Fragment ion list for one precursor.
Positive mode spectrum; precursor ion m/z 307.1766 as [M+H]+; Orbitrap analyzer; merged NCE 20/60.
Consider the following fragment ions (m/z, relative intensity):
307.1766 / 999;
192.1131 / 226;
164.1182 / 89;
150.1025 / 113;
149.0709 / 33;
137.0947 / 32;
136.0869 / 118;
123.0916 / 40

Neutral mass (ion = [M+H]+): 307.1766 - 1.0073 = 306.1693 Da.
Formula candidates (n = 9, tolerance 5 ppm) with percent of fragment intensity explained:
C15H22N4O3 +0.4 ppm, 100%
C13H24F2N4S +1.1 ppm, 60%
C9H23N8O2P +3.8 ppm, 95%
Fragments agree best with C15H22N4O3, which has 7 rings plus double bonds and a +0.4 ppm error.
How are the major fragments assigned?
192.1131 C10H14N3O+, loss of C5H9NO2
164.1182 C9H14N3+, loss of C6H9NO3
150.1025 C8H12N3+, loss of C7H11NO3
136.0869 C7H10N3+, loss of C8H13NO3
123.0916 C7H11N2+, loss of C8H12N2O3
Product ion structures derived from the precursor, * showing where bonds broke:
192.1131 *C1CN(c2cc(CC)ncn2)CCO1
164.1182 *CCN(C*)c1cc(CC)ncn1
Assigned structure CCc1cc(N2CCOC(C(=O)N3CCOCC3)C2)ncn1; molecular formula C15H22N4O3.
